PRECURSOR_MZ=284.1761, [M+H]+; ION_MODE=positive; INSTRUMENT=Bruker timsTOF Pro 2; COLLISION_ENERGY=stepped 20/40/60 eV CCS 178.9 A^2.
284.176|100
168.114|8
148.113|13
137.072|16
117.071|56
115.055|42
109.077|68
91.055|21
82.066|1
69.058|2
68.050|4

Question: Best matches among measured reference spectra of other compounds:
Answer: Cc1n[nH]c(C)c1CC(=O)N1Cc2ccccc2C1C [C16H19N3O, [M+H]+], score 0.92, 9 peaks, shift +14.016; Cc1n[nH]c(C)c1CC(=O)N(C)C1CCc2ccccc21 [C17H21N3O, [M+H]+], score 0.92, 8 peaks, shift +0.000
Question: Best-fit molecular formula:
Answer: C17H21N3O
Question: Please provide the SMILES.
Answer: Cc1n[nH]c(C)c1CC(=O)N(C)C1Cc2ccccc2C1
